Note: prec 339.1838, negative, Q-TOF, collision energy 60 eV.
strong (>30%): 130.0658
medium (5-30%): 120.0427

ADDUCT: [M-H]-
CANDIDATE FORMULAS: C16H25FN4O3 (0.0 ppm), C11H26ClFN8O (+2.5 ppm), C19H24N4O2 (+3.4 ppm), C9H28N10S2 (-8.5 ppm); 36 CHNOPSFCl formulas within 10 ppm
FORMULA: C19H24N4O2
PRECURSOR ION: C19H23N4O2-
SMILES: CN1CC2C(CCCN2C(=O)NCCc2cccc3[nH]ccc23)C1=O
